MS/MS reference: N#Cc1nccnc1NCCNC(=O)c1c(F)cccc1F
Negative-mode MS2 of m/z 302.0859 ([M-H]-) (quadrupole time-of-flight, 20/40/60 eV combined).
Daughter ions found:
Ion m/z: 73.0070 93.0137 113.0216 188.0579 189.0546
Relative: 0.15 0.82 0.61 1.00 0.04
